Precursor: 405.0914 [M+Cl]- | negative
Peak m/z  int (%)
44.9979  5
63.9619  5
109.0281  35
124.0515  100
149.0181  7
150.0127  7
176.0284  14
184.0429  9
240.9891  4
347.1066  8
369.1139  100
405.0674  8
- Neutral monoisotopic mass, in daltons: 370.1212
- Best-fit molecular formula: C17H18N6O2S
- Calculated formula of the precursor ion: C17H18ClN6O2S-
- Label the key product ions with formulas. 369.1139 C17H17N6O2S-; 176.0284 C8H6N3S-; 150.0127 C6H4N3S-; 149.0181 C7H5N2S-; 124.0515 C5H6N3O-
- Mass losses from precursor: ClH (hydrogen chloride) to 369.1139
- How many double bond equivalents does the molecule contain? 12
- Top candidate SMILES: n1cnc(NC(=O)C2CCCN(c3ncnc4sccc34)C2)cc1OC
- What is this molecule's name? N-(6-methoxypyrimidin-4-yl)-1-{thieno[2,3-d]pyrimidin-4-yl}piperidine-3-carboxamide
- Which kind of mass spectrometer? Orbitrap ID-X, MSn scans merged into one pseudo-MS2
- Energy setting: merged NCE 15/20/40/60
